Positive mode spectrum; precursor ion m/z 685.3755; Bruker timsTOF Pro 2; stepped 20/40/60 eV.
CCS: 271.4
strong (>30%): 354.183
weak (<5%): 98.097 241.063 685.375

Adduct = [2M+Na]+
Formula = C15H29N3O3S
Groups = amide; primary amine; sulfonamide; piperidine
Name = 2-(4-amino-2-methylpiperidin-1-yl)-N-(4-methylcyclohexyl)-2-oxoethane-1-sulfonamide
Smiles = CC1CCC(NS(=O)(=O)CC(=O)N2CCC(N)CC2C)CC1
